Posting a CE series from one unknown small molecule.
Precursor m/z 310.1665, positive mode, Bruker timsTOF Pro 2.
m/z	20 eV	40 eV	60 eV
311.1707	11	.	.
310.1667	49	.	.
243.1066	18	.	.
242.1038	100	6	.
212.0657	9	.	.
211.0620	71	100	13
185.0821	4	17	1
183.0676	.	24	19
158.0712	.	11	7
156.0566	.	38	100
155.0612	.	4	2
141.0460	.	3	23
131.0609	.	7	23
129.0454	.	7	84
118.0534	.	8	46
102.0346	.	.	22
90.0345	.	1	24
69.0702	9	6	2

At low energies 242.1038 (C12H12N5O+) dominates the spectrum; 156.0566 (C9H6N3+) does so at high energies.
adduct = [M+H]+
fragments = 242.1038 C12H12N5O+; 211.0620 C11H7N4O+; 185.0821 C10H9N4+; 183.0676 C10H7N4+; 158.0712 C9H8N3+; 156.0566 C9H6N3+; 141.0460 C9H5N2+; 102.0346 C7H4N+
formula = C17H19N5O
smiles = CC(C1CC1)N(C)C(=O)c1ccc(-n2ncc(C#N)c2N)cc1
